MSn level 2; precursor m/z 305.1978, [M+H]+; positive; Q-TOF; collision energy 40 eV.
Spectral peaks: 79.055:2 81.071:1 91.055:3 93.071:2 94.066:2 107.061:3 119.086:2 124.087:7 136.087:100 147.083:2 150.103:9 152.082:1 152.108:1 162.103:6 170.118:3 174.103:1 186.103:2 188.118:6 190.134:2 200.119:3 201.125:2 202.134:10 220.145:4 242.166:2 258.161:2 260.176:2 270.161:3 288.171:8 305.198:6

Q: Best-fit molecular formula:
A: C16H24N4O2
Q: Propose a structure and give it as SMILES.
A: Cc1cnc(N2CCC(C3OCCC3C(N)=O)CC2)nc1C
